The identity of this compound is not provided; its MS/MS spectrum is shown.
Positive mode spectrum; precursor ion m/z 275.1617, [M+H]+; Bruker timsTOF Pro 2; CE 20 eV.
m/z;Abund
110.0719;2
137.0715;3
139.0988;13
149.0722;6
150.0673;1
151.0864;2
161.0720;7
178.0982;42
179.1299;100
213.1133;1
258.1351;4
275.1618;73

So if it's [M+H]+, the molecule itself is 275.1617 - 1.0073 = 274.1544 Da.
Filtering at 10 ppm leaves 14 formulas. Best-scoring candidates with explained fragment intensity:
C13H18N6O +0.8 ppm, 100%
C10H19FN6O2 -3.4 ppm, 100%
C11H23N4O2P -5.2 ppm, 77%
Fragment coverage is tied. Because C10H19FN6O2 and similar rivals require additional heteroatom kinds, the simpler C13H18N6O is chosen (+0.8 ppm; RDBE 8).
Top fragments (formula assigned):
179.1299 C9H15N4+, loss of C4H4N2O
178.0982 C9H12N3O+, loss of C4H7N3
161.0720 C9H9N2O+, loss of C4H10N4
149.0722 C8H9N2O+, loss of C5H10N4
139.0988 C6H11N4+, loss of C7H8N2O
Which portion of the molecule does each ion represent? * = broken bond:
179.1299 *C1CCCN1Cc1n[nH]c(CC)n1
178.0982 *CN1CCCC1c1ccc(O)nn1
149.0722 *CCCC(*)c1ccc(O)nn1
139.0988 *CN(*)Cc1n[nH]c(CC)n1
Top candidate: 6-{1-[(5-ethyl-1H-1,2,4-triazol-3-yl)methyl]pyrrolidin-2-yl}pyridazin-3-ol, C13H18N6O, SMILES CCc1nc(CN2CCCC2c2ccc(O)nn2)n[nH]1
